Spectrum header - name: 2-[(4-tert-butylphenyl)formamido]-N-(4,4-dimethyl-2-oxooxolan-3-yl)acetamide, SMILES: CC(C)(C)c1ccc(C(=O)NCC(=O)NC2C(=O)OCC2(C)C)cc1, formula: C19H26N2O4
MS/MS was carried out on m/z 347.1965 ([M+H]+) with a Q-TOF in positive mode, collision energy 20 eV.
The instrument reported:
161.0967 91 C11H13O+,
190.1232 7 C12H16NO+,
218.1183 100 C13H16NO2+
CCS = 196.3
